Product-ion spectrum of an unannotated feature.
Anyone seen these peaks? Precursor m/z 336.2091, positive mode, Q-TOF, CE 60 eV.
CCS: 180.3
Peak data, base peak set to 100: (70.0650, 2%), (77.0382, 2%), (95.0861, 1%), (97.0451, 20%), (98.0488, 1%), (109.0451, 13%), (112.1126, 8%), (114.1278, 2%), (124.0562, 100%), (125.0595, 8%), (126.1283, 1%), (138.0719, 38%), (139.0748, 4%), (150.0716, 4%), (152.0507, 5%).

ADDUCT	[M+H]+
PRECURSOR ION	C18H27FN3O2+
FORMULA	C18H26FN3O2
GROUPS	amide, tertiary amine, benzene ring, piperidine, aryl fluoride
SMILES	CC1CCCC(C)N1C(=O)CN(C)C(C(N)=O)c1cccc(F)c1
NAME	2-{[2-(2,6-dimethylpiperidin-1-yl)-2-oxoethyl](methyl)amino}-2-(3-fluorophenyl)acetamide
